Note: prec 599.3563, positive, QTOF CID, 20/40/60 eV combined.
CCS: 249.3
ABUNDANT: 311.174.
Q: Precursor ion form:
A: [2M+Na]+
Q: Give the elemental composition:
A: C17H24N2O2
Q: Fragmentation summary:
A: 311.174 C17H24N2NaO2+
